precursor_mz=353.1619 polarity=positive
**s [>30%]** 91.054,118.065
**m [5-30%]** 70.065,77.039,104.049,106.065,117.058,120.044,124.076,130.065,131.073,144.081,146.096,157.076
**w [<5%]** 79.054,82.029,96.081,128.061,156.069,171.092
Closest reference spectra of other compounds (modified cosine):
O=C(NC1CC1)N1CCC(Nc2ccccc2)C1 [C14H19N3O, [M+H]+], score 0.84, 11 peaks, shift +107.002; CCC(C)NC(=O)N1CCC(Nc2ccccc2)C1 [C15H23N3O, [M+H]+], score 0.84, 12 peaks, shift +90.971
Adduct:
[M+H]+
Molecular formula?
C19H20N4O3
Candidate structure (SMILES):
O=C(CCc1nc(-c2ccco2)no1)N1CCC(Nc2ccccc2)C1
Common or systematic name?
3-[3-(furan-2-yl)-1,2,4-oxadiazol-5-yl]-1-[3-(phenylamino)pyrrolidin-1-yl]propan-1-one
Instrument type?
Bruker timsTOF Pro 2
CE:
60 eV
CCS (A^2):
175.1
